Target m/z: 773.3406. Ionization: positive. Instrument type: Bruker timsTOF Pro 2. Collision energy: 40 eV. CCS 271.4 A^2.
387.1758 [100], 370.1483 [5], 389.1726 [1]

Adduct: [2M+H]+
Formula: C21H26N2O3S
Precursor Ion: C42H53N4O6S2+
Fragments: 370.1483 C21H24NO3S+
Smiles: CC1CCCN(C(=O)c2cccc(CS(=O)(=O)c3ccccc3)c2)C1CN
